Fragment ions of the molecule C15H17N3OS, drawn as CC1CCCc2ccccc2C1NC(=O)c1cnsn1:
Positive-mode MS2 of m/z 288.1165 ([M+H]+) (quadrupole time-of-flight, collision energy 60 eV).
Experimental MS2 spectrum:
# major
115.0536 [C9H7+]; 115.0577; 117.0704 [C9H9+]
# moderate
91.0534 [C7H7+]; 112.9822 [C3HN2OS+]; 116.0676; 130.0775 [C10H10+]
# minor
78.0401
